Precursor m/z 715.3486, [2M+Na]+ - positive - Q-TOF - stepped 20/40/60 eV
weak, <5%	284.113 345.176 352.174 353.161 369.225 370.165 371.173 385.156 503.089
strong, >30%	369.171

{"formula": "C18H23FN4O2", "rdbe": "9"}
